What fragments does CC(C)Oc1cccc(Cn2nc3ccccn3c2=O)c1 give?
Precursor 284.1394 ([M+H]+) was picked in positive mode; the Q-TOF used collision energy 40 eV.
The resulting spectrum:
77.0391, 14 [C6H5+]; 78.0345, 4; 79.0549, 8 [C6H7+]; 107.0494, 100 [C7H7O+]; 149.0966, 8 [C10H13O+]
